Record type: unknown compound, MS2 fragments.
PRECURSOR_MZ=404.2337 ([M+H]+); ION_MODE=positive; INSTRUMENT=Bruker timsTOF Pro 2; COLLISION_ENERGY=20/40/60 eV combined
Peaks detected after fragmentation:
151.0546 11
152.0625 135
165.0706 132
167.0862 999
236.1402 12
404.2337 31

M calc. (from [M+H]+): 404.2337 - 1.0073 = 403.2264 Da
Mass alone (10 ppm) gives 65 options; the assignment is C25H29N3O2, error +1.1 ppm, RDBE 13.
Explaining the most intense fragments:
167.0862 C13H11+, loss of C12H19N3O2
165.0706 C13H9+, loss of C12H21N3O2
Fragment-to-structure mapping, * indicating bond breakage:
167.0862 *C(c1ccccc1)c1ccccc1
165.0706 *C(c1ccccc1)c1ccccc1
Verdict: CC(NC(=O)CN1CCN(C(c2ccccc2)c2ccccc2)CC1)c1ccco1 (formula C25H29N3O2).
